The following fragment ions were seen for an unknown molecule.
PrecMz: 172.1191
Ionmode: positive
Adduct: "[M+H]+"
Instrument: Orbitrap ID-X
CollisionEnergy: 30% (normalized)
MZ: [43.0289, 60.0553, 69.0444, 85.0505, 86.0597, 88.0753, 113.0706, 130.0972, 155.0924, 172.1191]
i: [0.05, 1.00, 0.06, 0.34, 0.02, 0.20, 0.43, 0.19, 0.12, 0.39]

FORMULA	C6H13N5O
NAME	N-carbamimidoylmorpholine-4-carboximidamide
SMILES	N=C(N=C(N)N)N1CCOCC1
